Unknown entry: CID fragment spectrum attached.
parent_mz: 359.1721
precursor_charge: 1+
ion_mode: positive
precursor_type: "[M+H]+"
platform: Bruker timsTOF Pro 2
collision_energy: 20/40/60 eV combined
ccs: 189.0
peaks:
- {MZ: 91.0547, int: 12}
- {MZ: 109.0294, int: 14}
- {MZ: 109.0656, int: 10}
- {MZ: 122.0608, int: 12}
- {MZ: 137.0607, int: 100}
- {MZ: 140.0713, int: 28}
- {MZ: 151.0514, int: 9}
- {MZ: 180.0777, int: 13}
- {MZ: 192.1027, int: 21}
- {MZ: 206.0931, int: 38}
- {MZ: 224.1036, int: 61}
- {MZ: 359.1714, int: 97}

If [M+H]+ is correct, the neutral compound is 359.1721 - 1.0073 = 358.1648 Da.
Note: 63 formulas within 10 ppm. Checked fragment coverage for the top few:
C11H22N10O2S +0.1 ppm, 100%
C15H23FN4O5 -1.2 ppm, 100%
C18H22N4O4 +2.0 ppm, 100%
C16H27N2O5P -2.6 ppm, 100%
Parsimony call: C18H22N4O4 (+2.0 ppm, RDBE 10) beats C11H22N10O2S, which covers the fragments equally but needs more heteroatom kinds.
Main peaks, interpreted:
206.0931 C10H12N3O2+, loss of C8H11NO2
192.1027 C11H14NO2+, loss of C7H9N3O2
180.0777 C8H10N3O2+, loss of C10H13NO2
137.0607 C8H9O2+, loss of C10H14N4O2
122.0608 C7H8NO+, loss of C11H15N3O3
Structural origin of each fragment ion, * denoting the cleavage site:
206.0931 *CC(C*)N1CC(c2nc(C)no2)CC1=O
192.1027 *C1CN(C(=O)c2occc2C(C)C)C1
180.0777 *C(*)N1CC(c2nc(C)no2)CC1=O
137.0607 *C(=O)c1occc1C(C)C
This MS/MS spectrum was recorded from Cc1noc(C2CC(=O)N(C3CN(C(=O)c4occc4C(C)C)C3)C2)n1, which has the formula C18H22N4O4.
